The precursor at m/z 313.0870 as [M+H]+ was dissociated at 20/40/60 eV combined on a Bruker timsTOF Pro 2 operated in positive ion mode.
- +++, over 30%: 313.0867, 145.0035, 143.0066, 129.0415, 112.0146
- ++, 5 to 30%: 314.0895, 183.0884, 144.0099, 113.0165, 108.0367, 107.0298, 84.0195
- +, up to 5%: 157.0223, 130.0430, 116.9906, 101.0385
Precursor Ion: C13H15ClFN4O2+
Formula: C13H14ClFN4O2
Groups: amide, benzene ring, aryl fluoride, aryl chloride
Smiles: CC(C)(CNC(=O)c1nc(=O)[nH][nH]1)c1c(F)cccc1Cl
